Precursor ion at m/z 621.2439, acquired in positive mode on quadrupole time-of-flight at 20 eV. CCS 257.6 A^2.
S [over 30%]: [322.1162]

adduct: [2M+Na]+
formula: C16H17N3O3
